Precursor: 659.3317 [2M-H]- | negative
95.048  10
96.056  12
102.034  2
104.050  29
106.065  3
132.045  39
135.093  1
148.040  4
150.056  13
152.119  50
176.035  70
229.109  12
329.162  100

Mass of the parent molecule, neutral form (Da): 330.1692
What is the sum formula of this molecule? C17H22N4O3
Fragmentation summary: 329.162 C17H21N4O3-, 176.035 C9H6NO3-, 152.119 C8H14N3-
Enter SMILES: Cc1c(NC(=O)NCc2cccc(C(=O)O)c2)cnn1CC(C)C
Instrument: Bruker timsTOF Pro 2
Energy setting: 60 eV
Collision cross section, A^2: 252.1
